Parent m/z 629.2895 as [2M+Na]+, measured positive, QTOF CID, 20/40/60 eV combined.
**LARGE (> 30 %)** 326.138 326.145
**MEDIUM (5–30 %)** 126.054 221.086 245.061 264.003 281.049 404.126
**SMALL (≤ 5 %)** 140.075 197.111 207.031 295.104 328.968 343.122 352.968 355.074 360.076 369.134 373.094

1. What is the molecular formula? C14H25NO4S
2. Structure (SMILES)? CCS(=O)(=O)N1CCC(C(=O)OC2CCCCC2)CC1
